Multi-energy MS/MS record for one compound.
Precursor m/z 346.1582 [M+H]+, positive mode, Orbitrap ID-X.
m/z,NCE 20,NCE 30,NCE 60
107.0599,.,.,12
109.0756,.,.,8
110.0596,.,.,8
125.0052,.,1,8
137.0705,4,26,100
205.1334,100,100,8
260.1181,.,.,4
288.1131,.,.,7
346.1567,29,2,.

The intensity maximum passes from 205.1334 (C12H17N2O+) at low energy to 137.0705 (C7H9N2O+) at high energy.
{"formula": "C18H23N3O2S", "smiles": "Cc1csc(C(=O)NCc2nn(C3CCCC3)c3c2COCC3)c1"}
